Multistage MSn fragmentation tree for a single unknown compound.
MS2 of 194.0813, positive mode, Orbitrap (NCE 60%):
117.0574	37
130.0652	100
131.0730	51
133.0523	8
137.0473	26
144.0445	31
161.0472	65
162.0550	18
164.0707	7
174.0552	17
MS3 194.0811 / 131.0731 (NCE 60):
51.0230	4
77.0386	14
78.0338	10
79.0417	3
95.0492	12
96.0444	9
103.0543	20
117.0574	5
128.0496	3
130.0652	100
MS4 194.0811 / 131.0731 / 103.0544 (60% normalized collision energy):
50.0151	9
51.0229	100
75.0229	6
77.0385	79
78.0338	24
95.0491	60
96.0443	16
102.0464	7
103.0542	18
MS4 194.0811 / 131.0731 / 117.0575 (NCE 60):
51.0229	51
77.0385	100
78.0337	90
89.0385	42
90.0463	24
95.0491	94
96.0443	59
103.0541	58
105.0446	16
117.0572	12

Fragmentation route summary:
C10H12NO3+, minus CH3O3 gives C9H9N+, minus CH2N gives C8H7+
C10H12NO3+, minus CH3O3 gives C9H9N+, minus CH2 gives C8H7N+
Q: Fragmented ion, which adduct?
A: [M+H]+
Q: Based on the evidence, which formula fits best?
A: C10H11NO3
Q: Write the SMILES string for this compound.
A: O=C(O)c1ccnc(C2CCCO2)c1
Q: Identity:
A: 2-(Oxolan-2-yl)pyridine-4-carboxylic acid
